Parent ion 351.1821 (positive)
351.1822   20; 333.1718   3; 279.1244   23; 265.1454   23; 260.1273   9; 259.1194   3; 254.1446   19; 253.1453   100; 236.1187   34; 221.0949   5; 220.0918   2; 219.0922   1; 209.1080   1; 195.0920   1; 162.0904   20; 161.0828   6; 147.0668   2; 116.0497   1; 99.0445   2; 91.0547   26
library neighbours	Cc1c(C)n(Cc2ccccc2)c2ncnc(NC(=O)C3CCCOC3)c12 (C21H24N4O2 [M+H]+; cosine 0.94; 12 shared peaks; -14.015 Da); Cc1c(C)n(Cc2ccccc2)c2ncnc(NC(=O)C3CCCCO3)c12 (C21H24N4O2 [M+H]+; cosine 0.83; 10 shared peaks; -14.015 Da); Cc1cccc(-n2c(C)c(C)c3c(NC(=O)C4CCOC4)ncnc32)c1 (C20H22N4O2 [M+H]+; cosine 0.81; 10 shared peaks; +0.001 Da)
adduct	[M+H]+
neutral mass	350.1743
candidate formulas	C12H24ClFN8O (+0.7 ppm), C20H22N4O2 (+1.6 ppm), C16H28ClFN2O3 (-6.9 ppm), C13H27N4O5P (+8.3 ppm); 48 CHNOPSFCl formulas within 10 ppm
formula	C20H22N4O2
fragments	253.1453 C15H17N4+; 236.1187 C15H14N3+; 91.0547 C7H7+
diagnostic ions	91.0547 = benzyl/tropylium
smiles	Cc1c(C)n(Cc2ccccc2)c2ncnc(NC(=O)C3CCOC3)c12
instrument	Bruker timsTOF Pro 2
collision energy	40 eV
ccs	185.0
